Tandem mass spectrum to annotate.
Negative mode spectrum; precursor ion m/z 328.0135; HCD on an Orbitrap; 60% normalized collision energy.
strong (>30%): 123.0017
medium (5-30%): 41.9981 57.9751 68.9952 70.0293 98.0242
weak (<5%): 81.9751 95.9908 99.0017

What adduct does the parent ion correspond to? [M+Cl]-. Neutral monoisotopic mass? 293.0446. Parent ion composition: C10H10ClF3N3O2S-. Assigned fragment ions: 98.0242 C4H4NO2-; 70.0293 C3H4NO-; 68.9952 CF3-; 41.9981 CNO-. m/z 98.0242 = C4H4NO2-. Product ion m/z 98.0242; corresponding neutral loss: C6H6ClF3N2S. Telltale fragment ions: 41.9981 = cyanate. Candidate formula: C10H10F3N3O2S. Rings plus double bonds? 6. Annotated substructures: amide; alcohol; imidazole; thiazole; trifluoromethyl. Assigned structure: CC(O)(CNC(=O)c1csc2cncn12)C(F)(F)F.
